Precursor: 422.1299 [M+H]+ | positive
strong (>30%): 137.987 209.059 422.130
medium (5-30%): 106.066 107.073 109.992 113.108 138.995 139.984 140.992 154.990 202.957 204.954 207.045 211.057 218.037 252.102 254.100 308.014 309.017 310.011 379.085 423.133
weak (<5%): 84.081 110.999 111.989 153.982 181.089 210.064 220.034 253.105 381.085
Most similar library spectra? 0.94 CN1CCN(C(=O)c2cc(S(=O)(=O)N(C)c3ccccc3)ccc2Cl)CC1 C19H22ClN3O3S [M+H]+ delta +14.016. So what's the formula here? C20H24ClN3O3S. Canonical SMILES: CCN1CCN(C(=O)c2cc(S(=O)(=O)N(C)c3ccccc3)ccc2Cl)CC1. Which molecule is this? 4-chloro-3-(4-ethylpiperazine-1-carbonyl)-N-methyl-N-phenylbenzene-1-sulfonamide. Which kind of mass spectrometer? Bruker timsTOF Pro 2. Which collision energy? stepped 20/40/60 eV. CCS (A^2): 202.7.
